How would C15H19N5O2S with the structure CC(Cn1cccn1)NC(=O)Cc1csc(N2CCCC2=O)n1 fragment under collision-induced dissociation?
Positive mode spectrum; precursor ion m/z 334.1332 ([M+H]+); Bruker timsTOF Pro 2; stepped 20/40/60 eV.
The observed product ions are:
(209.038;999) [C9H9N2O2S+]
(181.044;517) [C8H9N2OS+]
(266.096;450) [C12H16N3O2S+]
(208.055;418) [C9H10N3OS+]
(334.136;368) [C15H20N5O2S+]
(153.049;147) [C7H9N2S+]
(126.103;134) [C6H12N3+]
(163.033;47) [C8H7N2S+]
(109.077;47) [C6H9N2+]
(120.068;36)
(137.072;35) [C7H9N2O+]
(152.028;32) [C6H6N3S+]
(113.017;23) [C4H5N2S+]
(125.017;23) [C5H5N2S+]
(180.059;23) [C8H10N3S+]
(316.123;22) [C15H18N5OS+]
CCS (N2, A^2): 173.3
